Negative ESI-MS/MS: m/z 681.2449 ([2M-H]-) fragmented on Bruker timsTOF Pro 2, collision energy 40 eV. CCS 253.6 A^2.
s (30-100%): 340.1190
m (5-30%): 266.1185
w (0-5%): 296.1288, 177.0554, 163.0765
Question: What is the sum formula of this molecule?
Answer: C19H19NO5
Question: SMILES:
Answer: COc1ccc2c(c1)OCC(C(=O)NCc1cccc(C(=O)O)c1)C2
Question: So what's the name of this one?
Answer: 3-{[(7-methoxy-3,4-dihydro-2H-1-benzopyran-3-yl)formamido]methyl}benzoic acid
